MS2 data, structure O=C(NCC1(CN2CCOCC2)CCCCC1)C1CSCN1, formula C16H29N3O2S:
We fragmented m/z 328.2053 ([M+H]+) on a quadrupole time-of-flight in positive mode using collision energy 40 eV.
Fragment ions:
88.0216  100 (C3H6NS+), 100.0761  34 (C5H10NO+), 109.1014  70 (C8H13+), 154.1234  26 (C9H16NO+), 195.1496  40 (C11H19N2O+), 241.1375  74 (C12H21N2OS+), 282.2181  26 (C15H28N3O2+), 328.2051  66 (C16H30N3O2S+)
CCS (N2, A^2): 172.3
